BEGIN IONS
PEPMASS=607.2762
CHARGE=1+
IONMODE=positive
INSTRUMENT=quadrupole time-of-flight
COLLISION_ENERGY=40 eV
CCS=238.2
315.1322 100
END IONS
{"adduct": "[2M+Na]+", "neutral_mass": "292.1423", "formula": "C15H20N2O4"}
